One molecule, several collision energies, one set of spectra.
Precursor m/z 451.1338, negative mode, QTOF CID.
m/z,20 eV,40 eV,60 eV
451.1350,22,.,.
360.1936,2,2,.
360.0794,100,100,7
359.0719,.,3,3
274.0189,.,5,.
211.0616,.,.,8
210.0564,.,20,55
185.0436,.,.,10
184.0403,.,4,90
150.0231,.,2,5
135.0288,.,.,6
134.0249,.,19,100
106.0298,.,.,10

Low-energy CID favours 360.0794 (C17H16N2O5S-), whereas high-energy CID favours 134.0249 (C7H4NO2-).
ADDUCT	[M-H]-
FRAGMENTS	360.0794 C17H16N2O5S-, 210.0564 C13H8NO2-, 134.0249 C7H4NO2-, 106.0298 C6H4NO-
FORMULA	C24H24N2O5S
SMILES	O=C(Nc1ccc(OCc2ccccc2)cc1)c1cccc(S(=O)(=O)N2CCOCC2)c1
